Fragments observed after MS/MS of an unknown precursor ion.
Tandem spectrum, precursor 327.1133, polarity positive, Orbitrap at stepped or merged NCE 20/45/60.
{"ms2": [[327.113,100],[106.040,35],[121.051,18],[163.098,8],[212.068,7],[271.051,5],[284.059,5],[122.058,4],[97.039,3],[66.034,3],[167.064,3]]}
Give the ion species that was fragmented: [M+H]+. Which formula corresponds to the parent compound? C14H14N8S. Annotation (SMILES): c1(-c2cnccn2)nnc2sc(-c3cc(CC(C)C)[nH]n3)nn12. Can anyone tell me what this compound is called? 6-(3-isobutyl-1H-pyrazol-5-yl)-3-(2-pyrazinyl)[1,2,4]triazolo[3,4-b][1,3,4]thiadiazole.
